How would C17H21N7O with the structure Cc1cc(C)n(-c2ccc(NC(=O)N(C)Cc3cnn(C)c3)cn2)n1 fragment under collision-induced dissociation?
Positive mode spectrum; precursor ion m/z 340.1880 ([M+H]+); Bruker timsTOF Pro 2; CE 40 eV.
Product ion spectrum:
{119.025, 27} [C6H3N2O+], {171.056, 33}, {172.064, 138}, {174.067, 75}, {215.094, 999} [C11H11N4O+]
